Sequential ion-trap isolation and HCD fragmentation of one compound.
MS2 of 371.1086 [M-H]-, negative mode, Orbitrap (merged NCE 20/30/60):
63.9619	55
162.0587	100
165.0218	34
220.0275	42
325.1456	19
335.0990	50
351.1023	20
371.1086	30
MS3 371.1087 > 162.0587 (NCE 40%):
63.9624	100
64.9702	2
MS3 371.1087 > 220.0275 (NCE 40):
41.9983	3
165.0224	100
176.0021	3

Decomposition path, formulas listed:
C16H18ClF2N4O2- -(C6H11F2NO)-> C10H7ClN3O-
Formula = C16H19ClF2N4O2
Smiles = Cn1c(CNC(=O)N2CCC(F)(F)C(CO)C2)nc2cccc(Cl)c21
